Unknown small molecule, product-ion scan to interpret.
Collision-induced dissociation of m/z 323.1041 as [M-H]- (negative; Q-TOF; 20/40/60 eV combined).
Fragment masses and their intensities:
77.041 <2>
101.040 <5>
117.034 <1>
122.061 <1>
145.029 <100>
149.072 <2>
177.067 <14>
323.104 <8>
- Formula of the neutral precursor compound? C18H16N2O4
- Unsaturation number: 12
- Does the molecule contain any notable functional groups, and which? amide; benzene ring; pyridine
- Annotation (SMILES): CCOc1cc(CNC(=O)c2cc(=O)c3ccccc3o2)ccn1
